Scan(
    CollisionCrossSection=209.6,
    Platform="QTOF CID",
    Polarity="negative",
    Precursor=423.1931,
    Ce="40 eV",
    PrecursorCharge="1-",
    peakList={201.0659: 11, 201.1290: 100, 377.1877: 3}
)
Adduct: [M+HCOO]-
Candidate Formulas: C23H26N2O3 (+1.5 ppm), C21H31O4P (-2.9 ppm), C16H23FN8O2 (+5.5 ppm), C16H31FN4OS2 (+6.8 ppm), C13H30N8OS2 (-9.3 ppm); 63 CHNOPSFCl formulas within 10 ppm
Formula: C23H26N2O3
Fragments: 377.1877 C23H25N2O3-, 201.1290 C14H17O-, 201.0659 C11H9N2O2-
Smiles: CC(C)c1ccc2c(c1)C1(CCO2)CC1C(=O)NCc1ccc(C(N)=O)cc1
